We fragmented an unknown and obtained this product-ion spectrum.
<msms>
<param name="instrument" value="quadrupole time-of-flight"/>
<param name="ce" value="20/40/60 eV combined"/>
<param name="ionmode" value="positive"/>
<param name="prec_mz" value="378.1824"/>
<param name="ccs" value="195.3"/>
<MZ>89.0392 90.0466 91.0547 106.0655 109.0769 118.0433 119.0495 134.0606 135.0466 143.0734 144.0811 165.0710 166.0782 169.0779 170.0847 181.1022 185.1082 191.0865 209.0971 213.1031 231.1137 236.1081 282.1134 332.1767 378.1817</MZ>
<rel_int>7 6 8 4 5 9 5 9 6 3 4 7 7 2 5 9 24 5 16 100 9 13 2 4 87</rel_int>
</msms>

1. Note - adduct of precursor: [M+H]+
2. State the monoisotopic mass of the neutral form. 377.1739
3. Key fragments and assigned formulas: 236.1081 C16H14NO+; 213.1031 C13H13N2O+; 209.0971 C15H13O+; 185.1082 C12H13N2+; 134.0606 C8H8NO+; 118.0433 C8H6O+; 91.0547 C7H7+; 89.0392 C7H5+
4. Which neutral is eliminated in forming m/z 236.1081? C6H10N2O2
5. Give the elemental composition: C22H23N3O3
6. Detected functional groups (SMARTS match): carboxylic acid, amide, benzene ring, pyrazole
7. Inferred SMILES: Cc1cc(C)n(Cc2cccc(C(=O)NC(Cc3ccccc3)C(=O)O)c2)n1
